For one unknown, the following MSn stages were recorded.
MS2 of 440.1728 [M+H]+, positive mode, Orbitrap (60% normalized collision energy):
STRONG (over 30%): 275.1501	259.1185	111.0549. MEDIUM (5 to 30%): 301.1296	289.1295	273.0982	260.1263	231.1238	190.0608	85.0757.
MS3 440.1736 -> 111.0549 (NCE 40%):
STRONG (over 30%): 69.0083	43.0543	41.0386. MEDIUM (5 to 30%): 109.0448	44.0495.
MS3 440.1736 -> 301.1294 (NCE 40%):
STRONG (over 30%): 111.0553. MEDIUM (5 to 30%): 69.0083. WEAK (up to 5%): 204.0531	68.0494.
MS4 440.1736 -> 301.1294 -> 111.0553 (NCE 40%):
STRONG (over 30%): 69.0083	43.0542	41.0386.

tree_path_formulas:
C22H23FN5O4+ -(C7H6FNO)-> C15H17N4O3+
1. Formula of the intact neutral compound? C22H22FN5O4
2. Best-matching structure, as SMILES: N(C(=O)Cn1c(=O)n2nc(CCC)nc2c2cc(OC)c(OC)cc21)c1ccc(F)cc1
